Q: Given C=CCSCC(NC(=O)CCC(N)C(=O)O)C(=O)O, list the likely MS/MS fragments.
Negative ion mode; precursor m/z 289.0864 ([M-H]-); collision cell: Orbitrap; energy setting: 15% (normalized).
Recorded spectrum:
- TALL (above 30% of base peak): 128.035 [C5H6NO3-] / 171.077 [C7H11N2O3-] / 289.085 [C11H17N2O5S-]
- MEDIUM (5-30%): 73.011 [C3H5S-] / 271.075 [C11H15N2O4S-] / 160.043 [C6H10NO2S-] / 215.066 [C8H11N2O5-] / 153.066 [C7H9N2O2-] / 86.024 [C3H4NO2-] / 127.087 [C6H11N2O-]
- SHORT (below 5%): 179.045 [C8H7N2O3-] / 197.056 [C8H9N2O4-]
